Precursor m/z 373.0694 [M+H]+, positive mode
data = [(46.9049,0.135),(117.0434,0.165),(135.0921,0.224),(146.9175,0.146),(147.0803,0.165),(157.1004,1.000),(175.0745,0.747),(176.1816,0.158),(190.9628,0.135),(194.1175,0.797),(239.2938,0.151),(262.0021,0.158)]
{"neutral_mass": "372.0616", "formula": "C13H11F3N6O2S", "precursor_ion": "C13H12F3N6O2S+", "fragments": "117.0434 C7H5N2+", "smiles": "O=S(=O)(c1c[nH]c2ncccc12)N1CCn2c(nnc2C(F)(F)F)C1", "instrument": "Bruker timsTOF Pro 2", "collision_energy": "20/40/60 eV combined", "ccs": "196.9"}
